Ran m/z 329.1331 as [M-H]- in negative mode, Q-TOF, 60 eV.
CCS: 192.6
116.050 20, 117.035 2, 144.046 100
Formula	C18H22N2O2S
Smiles	CCSC1CCCC(NC(=O)c2cc3ccccc3c(=O)[nH]2)C1
